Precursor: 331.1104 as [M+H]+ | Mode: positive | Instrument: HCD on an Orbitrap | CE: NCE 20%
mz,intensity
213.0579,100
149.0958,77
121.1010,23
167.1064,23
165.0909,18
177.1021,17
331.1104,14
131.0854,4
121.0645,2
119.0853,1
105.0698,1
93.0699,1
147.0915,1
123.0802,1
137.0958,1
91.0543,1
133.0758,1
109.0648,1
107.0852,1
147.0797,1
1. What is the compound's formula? C17H18N2O3S
2. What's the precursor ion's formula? C17H19N2O3S+
3. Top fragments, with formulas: 213.0579 C10H13O3S+, 149.0958 C10H13O+, 131.0854 C10H11+, 121.1010 C9H13+
4. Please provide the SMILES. COc1c(C)cc(S(=O)(=O)n2cnc3ccccc32)c(C)c1C
